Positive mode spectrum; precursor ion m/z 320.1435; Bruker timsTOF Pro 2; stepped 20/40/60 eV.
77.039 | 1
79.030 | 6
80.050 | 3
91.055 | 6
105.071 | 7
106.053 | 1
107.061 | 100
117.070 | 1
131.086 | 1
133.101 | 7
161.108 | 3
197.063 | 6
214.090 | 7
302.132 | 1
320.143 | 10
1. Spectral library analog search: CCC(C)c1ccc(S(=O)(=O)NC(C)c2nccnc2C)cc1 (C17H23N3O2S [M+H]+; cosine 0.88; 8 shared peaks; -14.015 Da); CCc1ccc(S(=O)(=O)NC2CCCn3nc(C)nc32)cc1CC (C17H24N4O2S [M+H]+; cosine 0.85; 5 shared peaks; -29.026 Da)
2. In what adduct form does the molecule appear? [M+H]+
3. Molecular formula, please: C16H21N3O2S
4. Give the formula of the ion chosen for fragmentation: C16H22N3O2S+
5. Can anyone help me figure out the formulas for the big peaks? 214.090 C10H16NO2S+; 133.101 C10H13+; 107.061 C6H7N2+
6. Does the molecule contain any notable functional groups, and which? sulfonamide; benzene ring
7. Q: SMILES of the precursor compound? CC(NS(=O)(=O)c1ccc(C(C)(C)C)cc1)c1cnccn1
